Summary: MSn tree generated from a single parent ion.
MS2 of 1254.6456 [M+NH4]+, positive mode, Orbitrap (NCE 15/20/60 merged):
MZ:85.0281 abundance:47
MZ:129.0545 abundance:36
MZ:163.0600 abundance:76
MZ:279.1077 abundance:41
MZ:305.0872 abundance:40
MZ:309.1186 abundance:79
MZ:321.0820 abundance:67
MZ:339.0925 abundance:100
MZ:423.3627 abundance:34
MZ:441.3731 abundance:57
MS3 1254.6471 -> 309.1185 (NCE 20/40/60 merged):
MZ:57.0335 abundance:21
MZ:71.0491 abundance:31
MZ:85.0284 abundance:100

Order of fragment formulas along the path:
C59H100NO27+ -(C47H79NO18)-> C12H21O9+
Formula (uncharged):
C59H96O27
Into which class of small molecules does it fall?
Lipids and lipid-like molecules > Prenol lipids > Terpene glycosides
Library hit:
Primulic acid 2
Compound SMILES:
CC1OC(OC2C(OC3C(O)C(C(=O)O)OC(OC4CCC5(C)C(CCC6(C)C5CCC57OCC8(CCC(C)(C)CC85)C(O)CC67C)C4(C)C)C3OC3OC(CO)C(OC4OCC(O)C(O)C4O)C(O)C3O)OC(CO)C(O)C2O)C(O)C(O)C1O
Name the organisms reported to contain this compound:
Primula veris
